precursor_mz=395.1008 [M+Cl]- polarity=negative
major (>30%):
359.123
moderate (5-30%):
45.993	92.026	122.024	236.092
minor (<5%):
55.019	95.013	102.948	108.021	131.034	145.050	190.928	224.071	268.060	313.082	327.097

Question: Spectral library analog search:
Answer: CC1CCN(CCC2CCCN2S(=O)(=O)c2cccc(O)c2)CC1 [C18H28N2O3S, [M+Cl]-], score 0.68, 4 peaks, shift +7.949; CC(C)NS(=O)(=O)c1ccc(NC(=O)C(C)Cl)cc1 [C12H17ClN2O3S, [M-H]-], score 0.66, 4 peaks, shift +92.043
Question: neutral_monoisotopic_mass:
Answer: 360.1321
Question: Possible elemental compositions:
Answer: C21H25ClOS (-0.2 ppm), C18H20N2O6 (-2.0 ppm), C10H22ClFN6O5 (-2.8 ppm), C22H20N2OS (+4.9 ppm); 45 CHNOPSFCl formulas within 5 ppm
Question: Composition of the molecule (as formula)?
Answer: C18H20N2O6
Question: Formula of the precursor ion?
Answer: C18H20ClN2O6-
Question: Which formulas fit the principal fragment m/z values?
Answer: 359.123 C18H19N2O6-; 122.024 C6H4NO2-; 45.993 NO2-
Question: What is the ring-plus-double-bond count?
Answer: 10
Question: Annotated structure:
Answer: CCOC(=O)C1=C(C)NC(C)=C(C(=O)OC)C1c1cccc([N+](=O)[O-])c1
Question: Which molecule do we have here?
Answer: nitrendipine
Question: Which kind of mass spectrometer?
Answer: Orbitrap ID-X
Question: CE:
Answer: stepped or merged NCE 20/60
